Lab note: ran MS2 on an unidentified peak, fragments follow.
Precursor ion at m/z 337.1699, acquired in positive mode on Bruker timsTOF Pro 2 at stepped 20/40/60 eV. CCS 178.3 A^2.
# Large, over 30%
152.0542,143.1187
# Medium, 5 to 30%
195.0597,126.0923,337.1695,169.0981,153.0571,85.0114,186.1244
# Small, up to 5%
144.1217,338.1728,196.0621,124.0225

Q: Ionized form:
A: [M+H]+
Q: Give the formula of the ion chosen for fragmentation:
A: C16H25N4O2S+
Q: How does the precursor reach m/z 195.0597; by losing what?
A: C7H14N2O
Q: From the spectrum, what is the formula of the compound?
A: C16H24N4O2S
Q: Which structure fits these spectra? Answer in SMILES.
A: C1CC1c1nc(C(C)NC(=O)N2CCCC(CC(N)=O)C2)cs1
